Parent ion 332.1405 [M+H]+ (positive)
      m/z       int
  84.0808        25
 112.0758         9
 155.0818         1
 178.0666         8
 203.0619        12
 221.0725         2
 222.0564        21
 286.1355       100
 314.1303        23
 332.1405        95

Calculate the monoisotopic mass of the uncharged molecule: 331.1332
Which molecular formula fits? C17H18FN3O3
Hydrogen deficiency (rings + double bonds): 10
What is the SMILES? Cc1oc(-c2ccccc2F)nc1C(=O)NC1C(=O)NCCC1C
Instrument: Orbitrap ID-X
Which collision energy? NCE 20%
